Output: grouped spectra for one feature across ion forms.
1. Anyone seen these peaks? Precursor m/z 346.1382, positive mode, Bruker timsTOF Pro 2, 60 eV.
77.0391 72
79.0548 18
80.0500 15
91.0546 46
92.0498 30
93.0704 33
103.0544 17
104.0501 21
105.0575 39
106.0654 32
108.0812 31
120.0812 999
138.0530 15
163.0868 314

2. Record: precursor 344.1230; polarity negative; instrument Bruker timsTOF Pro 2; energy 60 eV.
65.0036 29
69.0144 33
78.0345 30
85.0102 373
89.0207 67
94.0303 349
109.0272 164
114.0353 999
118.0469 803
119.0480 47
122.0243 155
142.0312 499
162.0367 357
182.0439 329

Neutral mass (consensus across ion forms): 345.1309 from 346.1382 as [M+H]+; 345.1303 from 344.1230 as [M-H]-
Neutral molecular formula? C15H18F3N3O3. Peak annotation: from the [M+H]+ precursor, 163.0868 C9H11N2O+, 120.0812 C8H10N+, 105.0575 C7H7N+, 91.0546 C7H7+, 77.0391 C6H5+. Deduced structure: Cc1cc(C)c(CNC(=O)N2CC(C(=O)O)C(C(F)(F)F)C2)cn1.
